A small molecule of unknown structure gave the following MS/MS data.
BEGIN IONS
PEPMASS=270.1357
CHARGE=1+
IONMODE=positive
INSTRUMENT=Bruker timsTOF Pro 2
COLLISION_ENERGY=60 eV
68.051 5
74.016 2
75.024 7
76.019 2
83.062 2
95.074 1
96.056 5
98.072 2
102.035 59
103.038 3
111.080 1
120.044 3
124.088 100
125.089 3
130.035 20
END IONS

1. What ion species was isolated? [M+H]+
2. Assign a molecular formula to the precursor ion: C14H16N5O+
3. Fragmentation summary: 124.088 C6H10N3+, 102.035 C7H4N+, 96.056 C4H6N3+, 75.024 C6H3+
4. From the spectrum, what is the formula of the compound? C14H15N5O
5. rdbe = 10
6. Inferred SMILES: Cc1nnc(CCNC(=O)c2cccc(C#N)c2)n1C
7. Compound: 3-cyano-N-[2-(4,5-dimethyl-4H-1,2,4-triazol-3-yl)ethyl]benzamide
